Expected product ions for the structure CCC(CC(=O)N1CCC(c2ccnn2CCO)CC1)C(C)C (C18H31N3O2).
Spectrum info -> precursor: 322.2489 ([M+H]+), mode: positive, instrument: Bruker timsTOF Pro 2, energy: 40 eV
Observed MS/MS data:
83.086 2 (C6H11+) / 84.081 18 (C5H10N+) / 109.102 11 (C8H13+) / 113.072 8 (C5H9N2O+) / 123.092 6 (C7H11N2+) / 135.092 2 (C8H11N2+) / 139.087 2 (C7H11N2O+) / 150.103 3 (C8H12N3+) / 152.119 7 (C8H14N3+) / 178.135 6 (C10H16N3+) /
196.145 100 (C10H18N3O+)
